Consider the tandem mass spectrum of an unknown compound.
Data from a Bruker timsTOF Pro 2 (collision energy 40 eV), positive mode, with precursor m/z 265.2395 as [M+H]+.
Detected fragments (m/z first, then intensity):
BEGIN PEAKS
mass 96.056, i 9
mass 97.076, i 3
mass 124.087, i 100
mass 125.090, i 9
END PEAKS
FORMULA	C15H28N4
SMILES	CC(C)C(CNCCc1nnc2n1CCC2)C(C)C
